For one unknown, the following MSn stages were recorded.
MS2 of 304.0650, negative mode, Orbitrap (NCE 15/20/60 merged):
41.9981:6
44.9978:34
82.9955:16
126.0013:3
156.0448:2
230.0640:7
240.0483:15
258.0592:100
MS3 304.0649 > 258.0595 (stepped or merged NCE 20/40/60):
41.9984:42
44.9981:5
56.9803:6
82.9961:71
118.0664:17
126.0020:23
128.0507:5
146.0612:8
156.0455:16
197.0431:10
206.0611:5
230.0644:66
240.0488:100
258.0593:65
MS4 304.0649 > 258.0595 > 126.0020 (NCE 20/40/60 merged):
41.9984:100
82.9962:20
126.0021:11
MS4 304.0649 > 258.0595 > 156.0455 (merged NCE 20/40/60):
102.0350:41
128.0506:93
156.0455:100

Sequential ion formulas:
C15H14NO4S- -(CH2O2)-> C14H12NO2S- -(C9H8O)-> C5H4NOS-
C15H14NO4S- -(CH2O2)-> C14H12NO2S- -(C4H6OS)-> C10H6NO-
adduct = [M+HCOO]-
formula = C14H13NO2S
smiles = O=C(NC1c2ccccc2CC1O)c1ccsc1
